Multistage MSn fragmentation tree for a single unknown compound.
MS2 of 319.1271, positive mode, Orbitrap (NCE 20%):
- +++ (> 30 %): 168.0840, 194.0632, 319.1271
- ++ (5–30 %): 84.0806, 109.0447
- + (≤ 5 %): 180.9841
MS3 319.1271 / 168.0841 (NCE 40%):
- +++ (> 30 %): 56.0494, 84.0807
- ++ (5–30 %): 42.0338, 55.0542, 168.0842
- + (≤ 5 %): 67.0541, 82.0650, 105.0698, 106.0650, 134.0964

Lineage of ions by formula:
C17H20FN2OS+, minus C8H6FNO gives C9H14NS+
{"adduct": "[M+H]+", "formula": "C17H19FN2OS", "smiles": "O=C(NCc1ccc(F)cc1)N1CCC(c2cccs2)CC1"}
